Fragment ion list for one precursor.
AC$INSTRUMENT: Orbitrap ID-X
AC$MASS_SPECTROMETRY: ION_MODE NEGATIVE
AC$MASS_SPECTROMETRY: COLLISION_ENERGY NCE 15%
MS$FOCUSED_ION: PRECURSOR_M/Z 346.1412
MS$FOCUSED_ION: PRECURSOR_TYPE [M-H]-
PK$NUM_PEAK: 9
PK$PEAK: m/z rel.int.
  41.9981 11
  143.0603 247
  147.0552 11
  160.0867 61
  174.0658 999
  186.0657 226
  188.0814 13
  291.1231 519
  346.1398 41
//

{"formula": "C18H17N7O", "smiles": "O=C(NCCc1nc2ccccc2[nH]1)C(c1ccccc1)n1cnnn1"}
